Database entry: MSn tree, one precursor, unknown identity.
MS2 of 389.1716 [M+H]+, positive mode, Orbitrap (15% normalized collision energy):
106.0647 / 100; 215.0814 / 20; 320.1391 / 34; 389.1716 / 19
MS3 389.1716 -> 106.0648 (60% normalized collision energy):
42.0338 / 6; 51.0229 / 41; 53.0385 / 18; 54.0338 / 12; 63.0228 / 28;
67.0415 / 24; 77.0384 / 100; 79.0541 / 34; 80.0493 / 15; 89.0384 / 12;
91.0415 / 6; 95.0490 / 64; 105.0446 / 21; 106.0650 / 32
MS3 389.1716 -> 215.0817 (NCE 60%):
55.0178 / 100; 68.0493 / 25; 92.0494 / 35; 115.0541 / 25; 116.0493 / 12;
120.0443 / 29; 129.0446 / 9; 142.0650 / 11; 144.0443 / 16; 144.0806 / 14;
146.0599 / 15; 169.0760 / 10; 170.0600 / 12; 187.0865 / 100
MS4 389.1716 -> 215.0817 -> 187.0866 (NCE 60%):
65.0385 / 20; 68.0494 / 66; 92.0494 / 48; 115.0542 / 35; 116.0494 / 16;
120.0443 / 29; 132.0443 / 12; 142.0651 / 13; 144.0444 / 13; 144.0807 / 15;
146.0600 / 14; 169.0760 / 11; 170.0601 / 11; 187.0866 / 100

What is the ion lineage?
C21H21N6O2+ -(C14H13N5O2)-> C7H8N+
C21H21N6O2+ -(C9H10N4)-> C12H11N2O2+ -(CO)-> C11H11N2O+
{"formula": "C21H20N6O2", "smiles": "O=C(CCCc1nc(=O)c2ccccc2[nH]1)Nc1ccc(Cn2cncn2)cc1"}
